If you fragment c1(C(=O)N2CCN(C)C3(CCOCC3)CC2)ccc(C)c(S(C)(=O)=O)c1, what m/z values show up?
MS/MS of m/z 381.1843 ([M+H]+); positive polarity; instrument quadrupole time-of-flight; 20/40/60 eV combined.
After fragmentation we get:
MAJOR [>30%]: m/z 240.070 [C11H14NO3S+], 254.086 [C12H16NO3S+], 381.185 [C19H29N2O4S+]
MODERATE [5-30%]: m/z 118.042 [C8H6O+], 175.100 [C11H13NO+], 197.028 [C9H9O3S+], 271.112 [C12H19N2O3S+], 283.113 [C13H19N2O3S+], 350.143 [C18H24NO4S+]
MINOR [<5%]: m/z 81.071 [C6H9+], 90.047 [C7H6+], 161.084 [C10H11NO+]
